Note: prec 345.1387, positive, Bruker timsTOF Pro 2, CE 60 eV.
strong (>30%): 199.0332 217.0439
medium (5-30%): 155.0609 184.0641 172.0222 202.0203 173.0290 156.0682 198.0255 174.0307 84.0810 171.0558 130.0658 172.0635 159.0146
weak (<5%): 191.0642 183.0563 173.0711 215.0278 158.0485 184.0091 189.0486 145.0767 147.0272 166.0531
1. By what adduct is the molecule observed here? [M+H]+
2. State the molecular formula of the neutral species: C17H20N4O2S
3. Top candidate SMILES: Cc1cc(-c2ncccc2NC(=O)NC2C(=O)NCCC2C)cs1
